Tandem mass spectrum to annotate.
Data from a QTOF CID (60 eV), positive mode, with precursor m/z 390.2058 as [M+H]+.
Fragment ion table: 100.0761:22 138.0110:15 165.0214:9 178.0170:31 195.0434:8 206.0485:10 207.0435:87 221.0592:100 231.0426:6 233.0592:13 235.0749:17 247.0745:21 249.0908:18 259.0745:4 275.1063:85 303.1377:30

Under [M+H]+, neutral M equals 390.2058 - 1.0073 = 389.1985 Da.
A 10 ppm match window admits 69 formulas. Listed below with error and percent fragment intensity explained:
C15H25F2N7O3 -0.4 ppm, 99%
C20H28ClN5O +0.7 ppm, 100%
C18H32FN3OS2 +3.7 ppm, 100%
C21H23N7O +5.4 ppm, 100%
Fragment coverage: C20H28ClN5O equals C21H23N7O. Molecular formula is C20H28ClN5O (+0.7 ppm, RDBE 9).
Annotated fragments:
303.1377 C16H20ClN4+, loss of morpholine (C4H9NO)
275.1063 C14H16ClN4+, loss of C6H13NO
247.0745 C12H12ClN4+, loss of C8H17NO
221.0592 C10H10ClN4+, loss of C10H19NO
207.0435 C9H8ClN4+, loss of C11H21NO
178.0170 C8H5ClN3+, loss of C12H24N2O
100.0761 C5H10NO+, loss of C15H19ClN4; methylene-morpholinium
Each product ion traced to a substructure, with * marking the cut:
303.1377 *CC1CCCN(c2nnc(-c3ccccc3Cl)n2CC)C1
221.0592 *N(*)c1nnc(-c2ccccc2Cl)n1CC
178.0170 *c1nnc(-c2ccccc2Cl)n1*
100.0761 *CN1CCOCC1
Output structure CCn1c(-c2ccccc2Cl)nnc1N1CCCC(CN2CCOCC2)C1, formula C20H28ClN5O.
